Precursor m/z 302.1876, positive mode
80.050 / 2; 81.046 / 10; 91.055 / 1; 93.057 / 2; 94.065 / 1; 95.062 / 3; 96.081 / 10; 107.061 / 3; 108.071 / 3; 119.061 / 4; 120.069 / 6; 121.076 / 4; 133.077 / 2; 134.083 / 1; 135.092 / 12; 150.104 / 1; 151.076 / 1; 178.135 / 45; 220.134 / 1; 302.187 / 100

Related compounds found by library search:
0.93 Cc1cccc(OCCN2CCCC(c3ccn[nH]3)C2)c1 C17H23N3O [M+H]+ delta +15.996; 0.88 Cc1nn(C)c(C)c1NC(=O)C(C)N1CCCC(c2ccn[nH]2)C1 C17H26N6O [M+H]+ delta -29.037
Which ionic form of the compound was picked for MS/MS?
[M+H]+
Candidate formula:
C17H23N3O2
Groups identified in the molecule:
methoxy, tertiary amine, benzene ring, piperidine, pyrazole
Propose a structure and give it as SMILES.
COc1cccc(OCCN2CCCC(c3ccn[nH]3)C2)c1
Instrument:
Bruker timsTOF Pro 2
CE:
20/40/60 eV combined
